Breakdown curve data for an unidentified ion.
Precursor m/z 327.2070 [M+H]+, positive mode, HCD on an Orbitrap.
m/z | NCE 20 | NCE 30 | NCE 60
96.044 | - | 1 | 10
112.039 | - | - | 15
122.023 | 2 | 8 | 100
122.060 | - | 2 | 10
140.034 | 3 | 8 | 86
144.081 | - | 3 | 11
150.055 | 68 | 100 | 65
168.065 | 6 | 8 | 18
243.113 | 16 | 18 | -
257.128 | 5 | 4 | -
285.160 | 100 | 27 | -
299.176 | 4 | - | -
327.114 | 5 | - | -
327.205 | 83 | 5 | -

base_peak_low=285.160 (C17H21N2O2+); base_peak_high=122.023 (C6H4NO2+)
- Interpreted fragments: 285.160 C17H21N2O2+; 243.113 C14H15N2O2+; 150.055 C8H8NO2+; 144.081 C10H10N+; 122.023 C6H4NO2+
- What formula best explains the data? C20H26N2O2
- Compound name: N-(2,6-diisopropylphenyl)-2-ethoxynicotinamide
- Can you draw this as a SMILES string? CCOc1ncccc1C(=O)Nc1c(C(C)C)cccc1C(C)C
